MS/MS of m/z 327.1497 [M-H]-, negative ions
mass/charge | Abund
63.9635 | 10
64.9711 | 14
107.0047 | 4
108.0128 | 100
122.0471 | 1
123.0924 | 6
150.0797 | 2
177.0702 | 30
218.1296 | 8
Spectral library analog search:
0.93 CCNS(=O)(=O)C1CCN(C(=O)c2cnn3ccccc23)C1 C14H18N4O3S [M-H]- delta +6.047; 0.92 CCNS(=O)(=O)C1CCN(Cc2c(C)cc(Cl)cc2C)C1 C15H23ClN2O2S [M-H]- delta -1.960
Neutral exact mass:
328.1569
Suggest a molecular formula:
C14H24N4O3S
Parent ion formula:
C14H23N4O3S-
Key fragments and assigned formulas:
218.1296 C12H16N3O-, 177.0702 C6H13N2O2S-, 123.0924 C7H11N2-, 108.0128 C2H6NO2S-, 64.9711 HO2S-, 63.9635 O2S-
What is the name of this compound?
N-ethyl-1-[3-methyl-5-(propan-2-yl)-1H-pyrazole-4-carbonyl]pyrrolidine-3-sulfonamide
Assigned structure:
CCNS(=O)(=O)C1CCN(C(=O)c2c(C)n[nH]c2C(C)C)C1
Instrument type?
Bruker timsTOF Pro 2
Energy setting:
40 eV
Collision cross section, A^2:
176.3
